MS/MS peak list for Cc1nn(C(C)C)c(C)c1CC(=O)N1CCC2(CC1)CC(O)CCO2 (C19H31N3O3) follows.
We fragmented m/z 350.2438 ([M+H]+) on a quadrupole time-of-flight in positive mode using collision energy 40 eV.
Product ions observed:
# >30%
109.0765 [C6H9N2+],137.0713 [C7H9N2O+],151.1235 [C9H15N2+],154.1231 [C9H16NO+],172.1337 [C9H18NO2+],308.1967 [C16H26N3O3+]
# 5-30%
98.0967 [C6H12N+],110.0966 [C7H12N+],119.0859 [C9H11+],154.0979,166.0977 [C8H12N3O+],179.1180 [C10H15N2O+],234.1603 [C13H20N3O+],290.1865 [C16H24N3O2+],350.2438 [C19H32N3O3+]
# <5%
81.0700 [C6H9+],82.0651 [C5H8N+],136.1125 [C9H14N+],137.0960 [C9H13O+],155.0826
CCS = 196.0
